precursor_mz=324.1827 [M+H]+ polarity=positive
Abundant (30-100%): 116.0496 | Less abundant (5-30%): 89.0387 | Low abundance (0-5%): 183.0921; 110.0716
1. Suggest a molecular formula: C18H21N5O
2. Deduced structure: C1(c2n[nH]c(C3CC(OC)CN3Cc3cccc(C#N)c3)n2)CC1
3. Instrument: Bruker timsTOF Pro 2
4. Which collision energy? 60 eV
5. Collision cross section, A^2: 179.5
